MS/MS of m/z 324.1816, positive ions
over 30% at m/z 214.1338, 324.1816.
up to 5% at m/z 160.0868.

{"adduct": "[M+H]+", "formula": "C18H21N5O", "precursor_ion": "C18H22N5O+", "fragments": "214.1338 C13H16N3+", "smiles": "c1cccc2nc(N3CCC(COc4ccc(C)nn4)C3)n(C)c12", "instrument": "Orbitrap ID-X", "collision_energy": "NCE 20%"}
